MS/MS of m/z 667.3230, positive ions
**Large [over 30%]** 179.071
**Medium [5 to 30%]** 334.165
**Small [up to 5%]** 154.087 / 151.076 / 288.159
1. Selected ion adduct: [2M+H]+
2. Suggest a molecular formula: C18H23NO5
3. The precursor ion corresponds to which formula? C36H47N2O10+
4. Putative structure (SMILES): COc1cc(C)c(C(=O)N2CC3CCCC3(C(=O)O)C2)cc1OC
5. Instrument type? Bruker timsTOF Pro 2
6. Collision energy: 60 eV
7. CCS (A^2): 253.0
